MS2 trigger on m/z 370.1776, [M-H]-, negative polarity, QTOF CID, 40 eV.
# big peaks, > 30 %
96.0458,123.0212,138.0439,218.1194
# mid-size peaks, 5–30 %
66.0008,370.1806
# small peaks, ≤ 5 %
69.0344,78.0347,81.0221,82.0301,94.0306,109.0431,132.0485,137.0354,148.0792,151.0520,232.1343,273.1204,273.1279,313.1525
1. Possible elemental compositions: C20H25N3O4 (+1.0 ppm), C11H24F3N9S (+5.7 ppm), C17H29N3O4S (-8.1 ppm), C12H26FN5O7 (+8.8 ppm); 61 CHNOPSFCl formulas within 10 ppm
2. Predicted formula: C20H25N3O4
3. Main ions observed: 218.1194 C13H16NO2-, 138.0439 C6H6N2O2-, 96.0458 C5H6NO-
4. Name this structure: N-{[4-(2,6-dimethylmorpholine-4-carbonyl)phenyl]methyl}-3,5-dimethyl-1,2-oxazole-4-carboxamide
5. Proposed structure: Cc1noc(C)c1C(=O)NCc1ccc(C(=O)N2CC(C)OC(C)C2)cc1
